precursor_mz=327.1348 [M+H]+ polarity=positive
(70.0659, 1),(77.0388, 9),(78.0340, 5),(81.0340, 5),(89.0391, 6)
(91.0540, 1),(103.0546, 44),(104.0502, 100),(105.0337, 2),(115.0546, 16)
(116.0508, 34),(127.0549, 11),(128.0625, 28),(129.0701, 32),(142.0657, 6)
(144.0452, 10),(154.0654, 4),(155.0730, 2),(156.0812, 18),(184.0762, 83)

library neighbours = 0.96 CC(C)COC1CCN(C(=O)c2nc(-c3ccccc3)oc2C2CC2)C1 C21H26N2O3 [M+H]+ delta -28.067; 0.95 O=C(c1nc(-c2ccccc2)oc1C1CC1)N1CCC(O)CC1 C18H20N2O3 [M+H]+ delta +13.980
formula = C18H18N2O4
precursor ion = C18H19N2O4+
diagnostic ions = 77.0388 = phenyl
smiles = O=C(O)C1CCCN1C(=O)c1nc(-c2ccccc2)oc1C1CC1
instrument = Bruker timsTOF Pro 2
collision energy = 60 eV
ccs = 177.3
